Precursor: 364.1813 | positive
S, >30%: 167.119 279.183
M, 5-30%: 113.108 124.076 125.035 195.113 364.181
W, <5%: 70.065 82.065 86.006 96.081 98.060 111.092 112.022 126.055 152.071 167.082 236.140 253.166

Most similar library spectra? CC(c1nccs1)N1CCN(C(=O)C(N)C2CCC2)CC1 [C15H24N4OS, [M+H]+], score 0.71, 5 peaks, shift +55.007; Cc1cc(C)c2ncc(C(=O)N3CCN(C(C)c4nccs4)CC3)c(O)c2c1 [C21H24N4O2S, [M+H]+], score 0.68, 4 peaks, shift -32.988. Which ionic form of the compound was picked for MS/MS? [M+H]+. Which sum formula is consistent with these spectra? C17H25N5O2S. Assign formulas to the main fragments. 279.183 C14H23N4O2+; 253.166 C12H21N4O2+; 195.113 C10H15N2O2+; 167.119 C9H15N2O+; 125.035 C5H5N2O2+; 124.076 C7H10NO+; 113.108 C6H13N2+; 112.022 C5H6NS+. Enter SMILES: CC(C)c1noc(CCC(=O)N2CCN(C(C)c3nccs3)CC2)n1. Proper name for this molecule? 3-[3-(propan-2-yl)-1,2,4-oxadiazol-5-yl]-1-{4-[1-(1,3-thiazol-2-yl)ethyl]piperazin-1-yl}propan-1-one. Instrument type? Bruker timsTOF Pro 2. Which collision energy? 20/40/60 eV combined. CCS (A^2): 185.2.
